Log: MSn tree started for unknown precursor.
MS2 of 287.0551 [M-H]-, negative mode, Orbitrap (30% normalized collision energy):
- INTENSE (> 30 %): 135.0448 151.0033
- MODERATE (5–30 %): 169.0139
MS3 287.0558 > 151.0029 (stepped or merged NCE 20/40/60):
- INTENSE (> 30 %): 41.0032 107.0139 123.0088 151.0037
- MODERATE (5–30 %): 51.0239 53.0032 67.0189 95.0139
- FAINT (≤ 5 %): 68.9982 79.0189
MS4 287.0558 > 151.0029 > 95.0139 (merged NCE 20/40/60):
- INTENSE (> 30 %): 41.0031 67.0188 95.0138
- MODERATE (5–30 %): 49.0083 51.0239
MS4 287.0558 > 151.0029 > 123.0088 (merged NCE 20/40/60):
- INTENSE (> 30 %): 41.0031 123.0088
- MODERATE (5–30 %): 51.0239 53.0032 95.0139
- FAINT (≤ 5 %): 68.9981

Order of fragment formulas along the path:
C15H11O6- -(C8H8O2)-> C7H3O4- -(C2O2)-> C5H3O2-
C15H11O6- -(C8H8O2)-> C7H3O4- -(CO)-> C6H3O3-
{"formula": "C15H12O6", "class": "Linear 1,3-diarylpropanoids / Chalcones and dihydrochalcones", "np_class": "Shikimates and Phenylpropanoids; Flavonoids; Chalcones", "smiles": "C(=Cc1ccc(O)c(O)c1)C(=O)c1ccc(O)c(O)c1O", "name": "Okanin", "reported_from": "Cacia confusa, Acacia confusa and 12 more"}
